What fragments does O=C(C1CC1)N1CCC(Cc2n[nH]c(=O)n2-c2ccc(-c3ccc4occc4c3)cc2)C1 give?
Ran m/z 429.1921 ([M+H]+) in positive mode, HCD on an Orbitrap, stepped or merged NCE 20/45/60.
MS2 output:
(41.0384, 4%) [C3H5+]  (53.0019, 4%) [C3HO+]  (68.0490, 11%) [C4H6N+]  (69.0331, 100%) [C4H5O+]  (70.0647, 9%) [C4H8N+]  (82.0646, 6%) [C5H8N+]  (83.0599, 4%)  (84.0803, 3%) [C5H10N+]  (109.0754, 6%)  (152.0814, 5%) [C7H10N3O+]  (209.0834, 3%)  (275.1176, 7%)  (276.1259, 3%)  (289.1335, 3%)  (290.0928, 4%) [C17H12N3O2+]  (302.0926, 4%) [C18H12N3O2+]  (332.1392, 9%) [C20H18N3O2+]  (344.1390, 11%) [C21H18N3O2+]  (361.1655, 95%) [C21H21N4O2+]  (429.1921, 84%) [C25H25N4O3+]
